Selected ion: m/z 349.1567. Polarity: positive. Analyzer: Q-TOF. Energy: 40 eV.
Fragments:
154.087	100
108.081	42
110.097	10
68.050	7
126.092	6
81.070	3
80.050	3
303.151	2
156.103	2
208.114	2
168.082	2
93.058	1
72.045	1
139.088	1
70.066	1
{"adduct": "[M+H]+", "formula": "C18H21FN2O4", "smiles": "O=C(O)C1CCC(C(=O)N2CCOc3ccc(F)cc3C2)N1C1CC1"}
